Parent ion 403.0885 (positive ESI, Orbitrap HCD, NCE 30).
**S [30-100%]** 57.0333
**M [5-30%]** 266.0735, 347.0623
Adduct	[M+H]+
Candidate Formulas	C17H20ClFN2O4S (-1.0 ppm), C20H19ClN2O3S (+1.8 ppm), C11H15FN10O2S2 (+1.8 ppm); 119 CHNOPSFCl formulas within 5 ppm
Formula	C20H19ClN2O3S
Smiles	CCC(=O)c1cc(-c2ccc(Cl)cc2)n(-c2ccc(S(N)(=O)=O)cc2)c1C
